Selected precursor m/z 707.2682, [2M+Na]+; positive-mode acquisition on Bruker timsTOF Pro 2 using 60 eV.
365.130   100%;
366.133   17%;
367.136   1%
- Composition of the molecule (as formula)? C16H20F2N2O4
- The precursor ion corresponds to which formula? C32H40F4N4NaO8+
- Note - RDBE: 7
